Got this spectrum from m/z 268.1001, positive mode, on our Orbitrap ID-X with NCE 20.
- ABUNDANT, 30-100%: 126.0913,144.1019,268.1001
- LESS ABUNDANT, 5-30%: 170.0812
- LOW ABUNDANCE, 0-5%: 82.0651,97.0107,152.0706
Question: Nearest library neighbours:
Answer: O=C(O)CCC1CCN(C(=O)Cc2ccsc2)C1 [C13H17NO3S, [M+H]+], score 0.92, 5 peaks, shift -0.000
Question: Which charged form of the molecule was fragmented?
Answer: [M+H]+
Question: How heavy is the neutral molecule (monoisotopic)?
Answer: 267.0929
Question: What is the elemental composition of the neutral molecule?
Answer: C13H17NO3S
Question: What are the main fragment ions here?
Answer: 170.0812 C8H12NO3+; 152.0706 C8H10NO2+; 144.1019 C7H14NO2+; 126.0913 C7H12NO+; 97.0107 C5H5S+
Question: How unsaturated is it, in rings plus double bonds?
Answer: 6
Question: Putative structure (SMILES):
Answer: O=C(O)CC1CCN(C(=O)Cc2cccs2)CC1
